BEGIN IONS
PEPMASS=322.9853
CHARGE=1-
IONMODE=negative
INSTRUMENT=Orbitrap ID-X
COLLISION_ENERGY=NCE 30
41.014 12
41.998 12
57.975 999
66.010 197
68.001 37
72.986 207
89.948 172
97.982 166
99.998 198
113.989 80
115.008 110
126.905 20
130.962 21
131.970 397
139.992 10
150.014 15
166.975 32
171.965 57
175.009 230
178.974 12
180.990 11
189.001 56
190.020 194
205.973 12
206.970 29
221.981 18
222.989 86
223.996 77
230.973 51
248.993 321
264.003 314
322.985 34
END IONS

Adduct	[M-H]-
Formula	C10H8N6OS3
Smiles	Nc1nnc(SCC(=O)Nc2cccc3nsnc23)s1
